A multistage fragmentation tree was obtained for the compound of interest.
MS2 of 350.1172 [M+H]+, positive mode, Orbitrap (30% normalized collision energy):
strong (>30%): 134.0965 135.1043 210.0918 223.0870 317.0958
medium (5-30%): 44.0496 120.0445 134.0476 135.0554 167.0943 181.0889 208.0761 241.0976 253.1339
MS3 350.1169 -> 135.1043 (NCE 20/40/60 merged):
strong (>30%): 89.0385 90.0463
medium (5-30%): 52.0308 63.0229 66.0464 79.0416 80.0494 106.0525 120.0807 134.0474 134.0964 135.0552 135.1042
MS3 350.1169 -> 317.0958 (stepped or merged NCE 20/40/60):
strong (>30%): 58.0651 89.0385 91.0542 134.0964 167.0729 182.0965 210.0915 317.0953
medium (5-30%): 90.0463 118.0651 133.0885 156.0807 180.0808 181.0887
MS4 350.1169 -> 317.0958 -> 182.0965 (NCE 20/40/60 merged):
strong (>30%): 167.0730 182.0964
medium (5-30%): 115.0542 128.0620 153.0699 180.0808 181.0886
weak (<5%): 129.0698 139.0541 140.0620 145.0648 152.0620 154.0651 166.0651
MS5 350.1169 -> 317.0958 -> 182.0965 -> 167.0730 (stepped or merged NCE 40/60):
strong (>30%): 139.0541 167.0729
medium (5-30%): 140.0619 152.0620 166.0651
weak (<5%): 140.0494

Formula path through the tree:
C16H20N3O4S+ -(C7H7N2O4S)-> C9H13N+
C16H20N3O4S+ -(H3NO)-> C16H17N2O3S+
1. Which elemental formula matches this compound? C16H19N3O4S
2. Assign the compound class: Benzenoids > Benzene and substituted derivatives > Benzenesulfonamides
3. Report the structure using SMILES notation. CN(C)Cc1ccc(S(=O)(=O)n2ccc(C=CC(=O)NO)c2)cc1
4. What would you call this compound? Resminostat
